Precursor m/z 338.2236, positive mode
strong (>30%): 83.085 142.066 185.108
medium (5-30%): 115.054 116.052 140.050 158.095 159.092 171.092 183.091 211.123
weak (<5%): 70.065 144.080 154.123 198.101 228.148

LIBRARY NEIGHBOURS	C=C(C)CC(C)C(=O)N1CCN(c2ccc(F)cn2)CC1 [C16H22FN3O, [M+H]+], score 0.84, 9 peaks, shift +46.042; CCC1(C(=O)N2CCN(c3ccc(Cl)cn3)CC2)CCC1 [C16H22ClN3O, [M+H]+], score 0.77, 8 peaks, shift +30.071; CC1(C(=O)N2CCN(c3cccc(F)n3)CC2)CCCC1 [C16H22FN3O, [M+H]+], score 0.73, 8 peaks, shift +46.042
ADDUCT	[M+H]+
FORMULA	C21H27N3O
SMILES	Cc1cc(N2CCN(C(=O)C3CCCCC3)CC2)nc2ccccc12
INSTRUMENT	Bruker timsTOF Pro 2
COLLISION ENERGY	60 eV
CCS	185.3
